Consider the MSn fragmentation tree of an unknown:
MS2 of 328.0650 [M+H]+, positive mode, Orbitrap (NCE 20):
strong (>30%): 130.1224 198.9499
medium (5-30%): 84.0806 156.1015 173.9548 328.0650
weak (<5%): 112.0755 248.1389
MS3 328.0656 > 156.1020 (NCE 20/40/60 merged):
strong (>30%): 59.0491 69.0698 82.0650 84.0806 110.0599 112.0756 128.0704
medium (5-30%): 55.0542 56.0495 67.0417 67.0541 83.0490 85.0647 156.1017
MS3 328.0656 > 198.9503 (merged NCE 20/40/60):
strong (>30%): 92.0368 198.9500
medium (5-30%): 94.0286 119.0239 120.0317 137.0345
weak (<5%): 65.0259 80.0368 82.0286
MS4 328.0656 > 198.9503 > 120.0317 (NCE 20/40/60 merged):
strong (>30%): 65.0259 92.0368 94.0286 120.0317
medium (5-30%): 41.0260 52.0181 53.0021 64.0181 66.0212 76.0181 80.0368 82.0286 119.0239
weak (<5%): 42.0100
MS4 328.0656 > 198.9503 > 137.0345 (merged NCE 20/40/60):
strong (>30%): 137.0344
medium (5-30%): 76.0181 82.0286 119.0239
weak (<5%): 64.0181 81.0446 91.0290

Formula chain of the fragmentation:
C13H19BrN3O2+ -(C5H5BrN2)-> C8H14NO2+
C13H19BrN3O2+ -(C7H15NO)-> C6H4BrN2O+ -(Br)-> C6H4N2O+
Question: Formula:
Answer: C13H18BrN3O2
Question: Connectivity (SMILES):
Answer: CCOCC1CCN(C(=O)Nc2ccncc2Br)C1
Question: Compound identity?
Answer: N-(3-bromopyridin-4-yl)-3-(ethoxymethyl)pyrrolidine-1-carboxamide
